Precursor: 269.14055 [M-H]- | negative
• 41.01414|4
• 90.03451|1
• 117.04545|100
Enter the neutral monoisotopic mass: 270.1481. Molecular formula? C15H18N4O. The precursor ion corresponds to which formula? C15H17N4O-. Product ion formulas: 117.04545 C7H5N2-. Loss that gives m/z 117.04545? C8H12N2O. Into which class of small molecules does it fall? Benzopyrazoles. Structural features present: amide; tertiary amine; benzene ring; piperidine; pyrazole. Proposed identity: Facinicline. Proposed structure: O=C(NC1CN2CCC1CC2)c1n[nH]c2ccccc12. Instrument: Orbitrap ID-X. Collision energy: NCE 60%.
